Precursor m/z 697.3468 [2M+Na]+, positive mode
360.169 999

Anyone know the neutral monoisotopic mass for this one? 337.1790
Best-fit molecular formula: C20H23N3O2
Identify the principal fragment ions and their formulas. 360.169 C20H23N3NaO2+
Which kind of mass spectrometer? Bruker timsTOF Pro 2
Which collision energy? 20 eV
CCS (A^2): 257.1
